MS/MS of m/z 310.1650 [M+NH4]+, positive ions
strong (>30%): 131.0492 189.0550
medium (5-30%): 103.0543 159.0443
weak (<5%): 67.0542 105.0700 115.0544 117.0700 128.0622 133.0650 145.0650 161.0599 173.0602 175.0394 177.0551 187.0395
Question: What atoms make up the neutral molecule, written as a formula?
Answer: C16H20O5
Question: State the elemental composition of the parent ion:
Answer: C16H24NO5+
Question: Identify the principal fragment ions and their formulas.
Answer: 189.0550 C11H9O3+, 161.0599 C10H9O2+, 159.0443 C10H7O2+, 131.0492 C9H7O+, 103.0543 C8H7+
Question: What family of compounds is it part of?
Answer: Coumarins and derivatives
Question: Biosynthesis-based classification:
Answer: Shikimates and Phenylpropanoids > Coumarins
Question: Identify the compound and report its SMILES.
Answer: c1(OC)ccc2ccc(=O)oc2c1CC(O)C(C)(C)OC
Question: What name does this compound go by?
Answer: 8-(2-hydroxy-3-methoxy-3-methylbutyl)-7-methoxychromen-2-one
Question: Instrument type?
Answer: Orbitrap ID-X
Question: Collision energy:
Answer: NCE 60
